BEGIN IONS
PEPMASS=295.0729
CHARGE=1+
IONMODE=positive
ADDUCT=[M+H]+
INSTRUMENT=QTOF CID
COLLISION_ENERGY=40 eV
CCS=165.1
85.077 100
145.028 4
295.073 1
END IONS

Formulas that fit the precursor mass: C11H13F3N2O2S (+2.2 ppm), C8H15ClN6O2S (-3.2 ppm), C8H12ClFN6O3 (+4.4 ppm), C13H14N2O4S (-6.1 ppm), C11H11ClN6O2 (+8.2 ppm); 55 CHNOPSFCl formulas within 10 ppm. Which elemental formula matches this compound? C11H13F3N2O2S. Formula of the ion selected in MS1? C11H14F3N2O2S+. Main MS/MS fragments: 85.077 C4H9N2+. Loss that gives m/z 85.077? C7H5F3O2S. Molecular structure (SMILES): O=S(=O)(c1ccc(C(F)(F)F)cc1)N1CCNCC1. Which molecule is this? 1-[4-(trifluoromethyl)benzenesulfonyl]piperazine.
